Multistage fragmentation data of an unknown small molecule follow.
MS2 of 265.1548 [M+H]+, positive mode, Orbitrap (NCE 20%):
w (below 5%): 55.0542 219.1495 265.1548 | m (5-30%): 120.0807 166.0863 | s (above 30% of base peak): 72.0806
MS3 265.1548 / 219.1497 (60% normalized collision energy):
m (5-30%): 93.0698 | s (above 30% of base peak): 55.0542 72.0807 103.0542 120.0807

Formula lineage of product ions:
C14H21N2O3+, minus CH2O2 gives C13H19N2O+
Provide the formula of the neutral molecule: C14H20N2O3
Give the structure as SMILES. CC(C)C(N)C(=O)NC(Cc1ccccc1)C(=O)O
What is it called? H-val-phe-oh
